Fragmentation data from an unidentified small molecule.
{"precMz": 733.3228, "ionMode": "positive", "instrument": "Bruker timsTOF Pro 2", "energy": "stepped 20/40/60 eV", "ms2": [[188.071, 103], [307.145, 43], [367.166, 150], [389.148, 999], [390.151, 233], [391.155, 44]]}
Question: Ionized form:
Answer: [2M+H]+
Question: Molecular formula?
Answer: C21H22N2O4
Question: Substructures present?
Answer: ester, amide, lactam, methoxy, benzene ring
Question: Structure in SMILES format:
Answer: COC(=O)C(Cc1ccccc1)NC(=O)c1cccc(N2CCCC2=O)c1
